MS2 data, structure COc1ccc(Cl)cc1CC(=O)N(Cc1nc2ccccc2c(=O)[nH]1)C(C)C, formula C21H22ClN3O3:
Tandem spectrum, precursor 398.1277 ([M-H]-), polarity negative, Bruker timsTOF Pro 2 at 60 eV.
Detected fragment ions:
abundant (> 30 %): m/z 145.0403 / 158.0480 / 216.1137
less abundant (5–30 %): m/z 174.0670 / 200.0810
low abundance (≤ 5 %): m/z 116.0366 / 144.0318 / 173.0576 / 214.0971
